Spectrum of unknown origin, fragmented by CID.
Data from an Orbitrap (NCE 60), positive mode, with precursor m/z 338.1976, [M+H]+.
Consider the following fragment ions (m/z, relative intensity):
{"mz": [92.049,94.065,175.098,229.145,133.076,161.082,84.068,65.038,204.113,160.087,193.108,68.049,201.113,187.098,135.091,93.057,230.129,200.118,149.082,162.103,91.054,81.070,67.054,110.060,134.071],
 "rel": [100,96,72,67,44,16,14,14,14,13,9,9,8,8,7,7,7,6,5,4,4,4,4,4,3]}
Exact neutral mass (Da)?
337.1903
Parent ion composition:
C19H24N5O+
Which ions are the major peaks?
229.145 C13H17N4+, 204.113 C11H14N3O+, 175.098 C9H11N4+, 133.076 C8H9N2+, 94.065 C6H8N+, 92.049 C6H6N+, 84.068 C4H8N2+, 65.038 C5H5+
Fragment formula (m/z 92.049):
C6H6N+
Precursor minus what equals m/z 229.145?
C6H7NO
Neutral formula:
C19H23N5O
Double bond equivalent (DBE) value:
11
Groups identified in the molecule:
amide, tertiary amine, pyridine, piperazine, pyrimidine
Structure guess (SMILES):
Cc1cc(C(=O)N2CCN(Cc3cccnc3)CC2)nc(C2CC2)n1
